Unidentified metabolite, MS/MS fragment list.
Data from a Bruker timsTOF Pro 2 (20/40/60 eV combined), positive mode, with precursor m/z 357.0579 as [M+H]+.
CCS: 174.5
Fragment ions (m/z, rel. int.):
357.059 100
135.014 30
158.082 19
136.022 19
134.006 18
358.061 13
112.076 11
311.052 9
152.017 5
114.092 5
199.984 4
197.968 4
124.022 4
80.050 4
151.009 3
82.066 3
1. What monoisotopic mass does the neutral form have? 356.0501
2. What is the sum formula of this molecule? C14H16N2O5S2
3. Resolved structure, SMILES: COCC1(C(=O)O)CCCN1S(=O)(=O)c1cnc2ccsc2c1
4. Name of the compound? 2-(methoxymethyl)-1-{thieno[3,2-b]pyridine-6-sulfonyl}pyrrolidine-2-carboxylic acid
